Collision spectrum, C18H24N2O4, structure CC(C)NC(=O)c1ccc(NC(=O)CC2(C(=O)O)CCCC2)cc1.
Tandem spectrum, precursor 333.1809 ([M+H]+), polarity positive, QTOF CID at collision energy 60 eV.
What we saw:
120.0449 : 1.00 <C7H6NO+>
92.0492 : 0.49 <C6H6N+>
107.0604 : 0.35 <C6H7N2+>
94.0653 : 0.30 <C6H8N+>
146.0232 : 0.23 <C8H4NO2+>
77.0385 : 0.20 <C6H5+>
103.0188 : 0.16 <C7H3O+>
67.0544 : 0.15 <C5H7+>
81.0696 : 0.14 <C6H9+>
160.1115 : 0.06
135.0556 : 0.06 <C7H7N2O+>
83.0841 : 0.05 <C6H11+>
65.0380 : 0.04 <C5H5+>
90.0331 : 0.04 <C6H4N+>
119.0597 : 0.04 <C7H7N2+>
91.0541 : 0.04 <C7H7+>
